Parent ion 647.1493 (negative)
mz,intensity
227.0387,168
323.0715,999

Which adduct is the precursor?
[2M-H]-
Elemental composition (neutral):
C14H16N2O5S
Any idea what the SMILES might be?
Cc1oncc1NS(=O)(=O)c1cc(C(=O)O)ccc1C(C)C
Chemical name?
3-[(5-methyl-1,2-oxazol-4-yl)sulfamoyl]-4-(propan-2-yl)benzoic acid
Instrument:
Bruker timsTOF Pro 2
Collision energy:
20 eV
Collision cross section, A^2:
236.2
